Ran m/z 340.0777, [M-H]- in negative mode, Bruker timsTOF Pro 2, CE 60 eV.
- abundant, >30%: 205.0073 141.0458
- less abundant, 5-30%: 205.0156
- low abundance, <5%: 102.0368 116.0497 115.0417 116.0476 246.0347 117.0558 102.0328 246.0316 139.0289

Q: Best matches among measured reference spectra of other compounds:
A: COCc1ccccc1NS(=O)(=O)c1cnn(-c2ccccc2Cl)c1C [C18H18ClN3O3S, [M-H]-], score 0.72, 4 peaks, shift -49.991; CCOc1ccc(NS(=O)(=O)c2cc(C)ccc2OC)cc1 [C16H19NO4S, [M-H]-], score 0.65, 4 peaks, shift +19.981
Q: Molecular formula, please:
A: C14H16FN3O4S
Q: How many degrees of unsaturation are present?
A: 8
Q: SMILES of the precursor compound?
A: n1(C)cc(NS(=O)(=O)c2cccc(C(=O)O)c2F)c(C(C)C)n1
